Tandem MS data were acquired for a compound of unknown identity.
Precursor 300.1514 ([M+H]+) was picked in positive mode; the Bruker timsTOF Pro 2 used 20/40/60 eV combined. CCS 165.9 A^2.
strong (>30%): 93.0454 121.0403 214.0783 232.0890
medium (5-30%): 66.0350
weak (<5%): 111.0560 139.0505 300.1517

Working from [M+H]+: M = 300.1514 - 1.0073 = 299.1441 Da.
Of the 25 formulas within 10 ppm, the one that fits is C17H18FN3O (+2.5 ppm, RDBE 10).
The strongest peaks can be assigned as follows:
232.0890 C12H11FN3O+, loss of C5H8
214.0783 C12H9FN3+, loss of C5H10O
121.0403 C6H5N2O+, loss of C11H14FN
Formula C17H18FN3O - structure Cc1cnc(C(=O)N(c2ccccc2F)C2CCCC2)cn1.
